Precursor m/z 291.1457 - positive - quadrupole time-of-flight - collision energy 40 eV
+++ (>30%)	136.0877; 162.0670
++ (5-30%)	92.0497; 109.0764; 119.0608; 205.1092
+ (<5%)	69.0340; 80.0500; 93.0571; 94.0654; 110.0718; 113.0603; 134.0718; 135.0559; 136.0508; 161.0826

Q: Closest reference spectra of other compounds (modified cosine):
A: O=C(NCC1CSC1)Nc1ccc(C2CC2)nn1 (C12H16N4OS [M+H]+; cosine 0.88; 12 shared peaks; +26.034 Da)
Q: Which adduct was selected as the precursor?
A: [M+H]+
Q: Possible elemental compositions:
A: C9H21F3N4OS (-1.4 ppm), C14H18N4O3 (+1.8 ppm), C12H23N2O4P (-3.9 ppm), C9H18F4N4O2 (+6.3 ppm); 18 CHNOPSFCl formulas within 10 ppm
Q: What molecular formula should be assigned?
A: C14H18N4O3
Q: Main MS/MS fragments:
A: 205.1092 C10H13N4O+; 162.0670 C8H8N3O+; 161.0826 C8H9N4+; 136.0877 C7H10N3+; 119.0608 C7H7N2+; 113.0603 C6H9O2+; 69.0340 C4H5O+
Q: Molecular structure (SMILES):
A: O=C(NCCOC(=O)C1CC1)Nc1ccc(C2CC2)nn1
